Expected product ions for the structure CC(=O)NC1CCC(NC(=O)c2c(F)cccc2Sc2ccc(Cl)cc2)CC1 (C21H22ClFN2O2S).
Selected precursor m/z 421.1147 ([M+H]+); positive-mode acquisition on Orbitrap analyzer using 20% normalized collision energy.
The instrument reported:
strong (>30%): 264.9885 [C13H7ClFOS+] 140.1067 [C8H14NO+]
medium (5-30%): 60.0441 [C2H6NO+]
weak (<5%): 421.1149 [C21H23ClFN2O2S+] 362.0778 [C19H18ClFNOS+]
